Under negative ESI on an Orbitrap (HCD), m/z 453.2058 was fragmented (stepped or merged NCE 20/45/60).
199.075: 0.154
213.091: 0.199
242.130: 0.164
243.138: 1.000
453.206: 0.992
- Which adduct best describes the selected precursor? [M-H]-
- Candidate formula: C30H30O4
- What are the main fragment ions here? 243.138 C16H19O2-, 242.130 C16H18O2-, 213.091 C14H13O2-, 199.075 C13H11O2-
- What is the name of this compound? Biphenylindanone A
- Translate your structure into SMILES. Cc1c(OCc2cccc(-c3ccc(C(=O)O)cc3)c2)cc2c(c1C)C(=O)C(C1CCCC1)C2
